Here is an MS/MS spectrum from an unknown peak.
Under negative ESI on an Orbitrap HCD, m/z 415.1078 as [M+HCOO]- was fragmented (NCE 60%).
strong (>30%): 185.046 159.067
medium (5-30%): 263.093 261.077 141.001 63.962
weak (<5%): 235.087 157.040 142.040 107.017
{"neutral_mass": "370.1100", "precursor_ion": "C19H19N4O5S-", "fragments": "142.040 C8H4N3-, 141.001 C6H5O2S-, 107.017 C3H7O2S-, 63.962 O2S-", "formula": "C18H18N4O3S", "rdbe": "12", "smiles": "CC(C)S(=O)(=O)c1ccccc1C(=O)Nc1cccc(-c2ncn[nH]2)c1", "name": "2-(propane-2-sulfonyl)-N-[3-(4H-1,2,4-triazol-3-yl)phenyl]benzamide"}
